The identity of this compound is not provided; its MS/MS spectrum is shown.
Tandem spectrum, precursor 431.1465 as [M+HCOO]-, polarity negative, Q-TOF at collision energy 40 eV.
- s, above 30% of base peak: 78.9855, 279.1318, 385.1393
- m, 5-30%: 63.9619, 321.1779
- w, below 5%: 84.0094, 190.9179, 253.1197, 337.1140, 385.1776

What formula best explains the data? C18H24F2N2O3S. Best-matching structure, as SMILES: c1cc(F)c(CC2CCN(C(=O)NC3CS(=O)(=O)CC3C)CC2)c(F)c1. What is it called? 4-[(2,6-difluorophenyl)methyl]-N-[(3S,4R)-4-methyl-1,1-dioxo-1lambda6-thiolan-3-yl]piperidine-1-carboxamide.
